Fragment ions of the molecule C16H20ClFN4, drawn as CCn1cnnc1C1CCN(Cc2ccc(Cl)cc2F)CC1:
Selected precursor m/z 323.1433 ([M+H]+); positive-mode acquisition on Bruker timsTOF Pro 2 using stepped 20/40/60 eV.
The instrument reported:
over 30%: 143.007; 323.145. 5 to 30%: 107.030; 224.065. up to 5%: 108.038; 321.128.
